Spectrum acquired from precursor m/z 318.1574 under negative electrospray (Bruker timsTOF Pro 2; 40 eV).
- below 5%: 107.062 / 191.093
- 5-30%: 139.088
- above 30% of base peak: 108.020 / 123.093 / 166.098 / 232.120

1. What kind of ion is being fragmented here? [M-H]-
2. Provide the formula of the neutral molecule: C15H21N5O3
3. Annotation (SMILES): CC(C)Cn1cc(C(=O)Nc2ccn(C(C)(C)C(=O)O)n2)cn1
